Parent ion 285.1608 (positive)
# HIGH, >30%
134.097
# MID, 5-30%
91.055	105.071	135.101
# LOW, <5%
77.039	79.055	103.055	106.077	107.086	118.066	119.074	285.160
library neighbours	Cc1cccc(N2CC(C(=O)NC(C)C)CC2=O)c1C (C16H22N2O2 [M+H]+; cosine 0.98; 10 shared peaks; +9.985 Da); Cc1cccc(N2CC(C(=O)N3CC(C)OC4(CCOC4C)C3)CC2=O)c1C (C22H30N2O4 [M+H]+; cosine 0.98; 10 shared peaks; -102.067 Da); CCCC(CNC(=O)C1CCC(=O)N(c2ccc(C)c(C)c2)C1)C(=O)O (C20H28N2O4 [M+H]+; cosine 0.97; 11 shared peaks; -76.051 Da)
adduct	[M+H]+
candidate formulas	C12H23F3N2S (+0.4 ppm), C15H25O3P (-2.1 ppm), C17H20N2O2 (+3.7 ppm), C9H25ClN6S (-5.2 ppm), C9H24N4O4S (+6.0 ppm); 23 CHNOPSFCl formulas within 10 ppm
formula	C17H20N2O2
diagnostic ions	77.039 = phenyl
smiles	c1cc(NC(=O)CNc2cc(C)cc(C)c2)ccc1OC
instrument	Bruker timsTOF Pro 2
collision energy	20/40/60 eV combined
ccs	173.3
